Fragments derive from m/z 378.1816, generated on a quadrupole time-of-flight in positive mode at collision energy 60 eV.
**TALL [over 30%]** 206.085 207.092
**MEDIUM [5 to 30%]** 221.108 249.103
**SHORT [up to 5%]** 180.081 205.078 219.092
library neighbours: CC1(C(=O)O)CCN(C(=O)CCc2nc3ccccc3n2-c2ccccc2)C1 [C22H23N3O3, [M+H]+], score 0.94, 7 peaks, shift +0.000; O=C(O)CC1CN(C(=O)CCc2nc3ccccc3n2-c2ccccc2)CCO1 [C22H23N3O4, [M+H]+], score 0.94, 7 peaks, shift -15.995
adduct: [M+H]+
candidate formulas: C22H23N3O3 (+1.0 ppm), C19H24FN3O4 (-2.0 ppm), C11H26ClF2N7O3 (-2.8 ppm), C14H24FN5O6 (+8.6 ppm), C14H30F2NO6P (-9.4 ppm); 74 CHNOPSFCl formulas within 10 ppm
formula: C22H23N3O3
fragments: 249.103 C16H13N2O+, 221.108 C15H13N2+, 207.092 C14H11N2+, 206.085 C14H10N2+, 205.078 C14H9N2+
smiles: c1cccc(-n2c(CCC(=O)N3CCCC(C(=O)O)C3)nc3ccccc32)c1
